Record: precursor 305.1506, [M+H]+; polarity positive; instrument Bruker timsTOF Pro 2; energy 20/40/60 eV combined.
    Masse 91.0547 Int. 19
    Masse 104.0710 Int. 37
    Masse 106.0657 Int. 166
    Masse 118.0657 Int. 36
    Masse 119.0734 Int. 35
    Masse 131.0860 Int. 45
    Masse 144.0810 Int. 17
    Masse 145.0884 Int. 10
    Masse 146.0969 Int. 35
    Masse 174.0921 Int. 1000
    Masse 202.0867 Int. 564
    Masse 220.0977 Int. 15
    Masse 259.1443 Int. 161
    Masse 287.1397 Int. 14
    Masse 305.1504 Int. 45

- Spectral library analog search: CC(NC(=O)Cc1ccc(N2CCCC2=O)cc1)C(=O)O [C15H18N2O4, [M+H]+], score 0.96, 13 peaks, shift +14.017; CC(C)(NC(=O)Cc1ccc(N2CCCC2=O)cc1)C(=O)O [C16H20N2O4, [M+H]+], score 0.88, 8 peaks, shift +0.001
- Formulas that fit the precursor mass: C13H21FN2O5 (-0.4 ppm), C16H20N2O4 (+3.3 ppm), C13H21F5O2 (-9.4 ppm); 31 CHNOPSFCl formulas within 10 ppm
- What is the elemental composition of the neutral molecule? C16H20N2O4
- Annotated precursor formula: C16H21N2O4+
- Proposed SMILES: CCC(NC(=O)Cc1ccc(N2CCCC2=O)cc1)C(=O)O
- Annotated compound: 2-{2-[4-(2-oxopyrrolidin-1-yl)phenyl]acetamido}butanoic acid
